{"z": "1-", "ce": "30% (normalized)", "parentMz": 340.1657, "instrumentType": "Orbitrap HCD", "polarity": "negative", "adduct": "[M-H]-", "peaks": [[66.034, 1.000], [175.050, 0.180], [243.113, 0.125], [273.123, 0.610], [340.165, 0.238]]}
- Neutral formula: C19H23N3O3
- What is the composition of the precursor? C19H22N3O3-
- Can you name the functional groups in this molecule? amide, benzene ring
- Inferred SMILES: CNC(=O)c1cccc(NC(=O)CC2(n3cccc3)CCOCC2)c1
